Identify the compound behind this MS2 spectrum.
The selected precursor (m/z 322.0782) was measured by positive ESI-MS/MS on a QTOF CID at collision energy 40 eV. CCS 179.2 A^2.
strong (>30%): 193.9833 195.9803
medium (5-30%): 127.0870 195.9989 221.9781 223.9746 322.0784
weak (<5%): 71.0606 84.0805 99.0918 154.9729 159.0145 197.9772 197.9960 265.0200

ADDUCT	[M+H]+
FORMULA	C15H16ClN3OS
SMILES	CC1CNCCN1C(=O)c1cnc(-c2ccccc2Cl)s1
